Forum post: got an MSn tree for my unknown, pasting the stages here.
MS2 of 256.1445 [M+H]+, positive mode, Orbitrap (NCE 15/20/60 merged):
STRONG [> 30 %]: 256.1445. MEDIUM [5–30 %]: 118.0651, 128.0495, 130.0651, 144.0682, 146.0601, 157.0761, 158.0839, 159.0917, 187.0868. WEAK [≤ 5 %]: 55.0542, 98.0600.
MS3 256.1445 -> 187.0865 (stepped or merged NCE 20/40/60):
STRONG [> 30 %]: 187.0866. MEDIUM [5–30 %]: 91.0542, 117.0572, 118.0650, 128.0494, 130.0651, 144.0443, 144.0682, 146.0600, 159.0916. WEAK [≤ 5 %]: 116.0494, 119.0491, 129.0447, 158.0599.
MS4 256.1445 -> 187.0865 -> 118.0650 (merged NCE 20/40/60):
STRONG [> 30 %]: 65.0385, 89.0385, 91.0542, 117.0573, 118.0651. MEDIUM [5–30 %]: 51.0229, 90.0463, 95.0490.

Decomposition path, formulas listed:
C15H18N3O+ -(C4H7N)-> C11H11N2O+
What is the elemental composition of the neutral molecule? C15H17N3O
Write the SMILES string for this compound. CNc1cc(C(=O)N2CCCC2)c2ccccc2n1
